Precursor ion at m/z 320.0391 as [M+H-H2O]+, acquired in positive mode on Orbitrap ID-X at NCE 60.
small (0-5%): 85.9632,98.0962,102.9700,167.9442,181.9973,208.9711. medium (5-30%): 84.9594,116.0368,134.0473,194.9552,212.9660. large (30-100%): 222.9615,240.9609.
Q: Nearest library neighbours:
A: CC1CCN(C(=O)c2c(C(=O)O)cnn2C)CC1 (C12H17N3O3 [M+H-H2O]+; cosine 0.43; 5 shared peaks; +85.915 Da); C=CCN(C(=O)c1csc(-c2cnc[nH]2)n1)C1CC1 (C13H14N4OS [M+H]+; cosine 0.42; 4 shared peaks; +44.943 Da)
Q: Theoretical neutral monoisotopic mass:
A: 337.0426
Q: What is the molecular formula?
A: C14H16BrN3O2
Q: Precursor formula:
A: C14H15BrN3O+
Q: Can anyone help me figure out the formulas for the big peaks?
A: 194.9552 C7H4BrN2+; 116.0368 C7H4N2+
Q: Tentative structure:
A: CN(CC1(O)CCC1)C(=O)c1cc(Br)cc2[nH]cnc12
